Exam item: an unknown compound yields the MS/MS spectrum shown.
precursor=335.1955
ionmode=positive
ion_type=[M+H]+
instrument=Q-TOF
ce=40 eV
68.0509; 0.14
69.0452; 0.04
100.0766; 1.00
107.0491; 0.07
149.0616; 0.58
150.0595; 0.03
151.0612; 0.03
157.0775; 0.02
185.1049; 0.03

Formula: C18H26N2O4
Name: (2S,4S)-4-methoxy-1-{3-[4-(propan-2-yl)phenoxy]propanoyl}pyrrolidine-2-carboxamide
Smiles: COC1CC(C(N)=O)N(C(=O)CCOc2ccc(C(C)C)cc2)C1
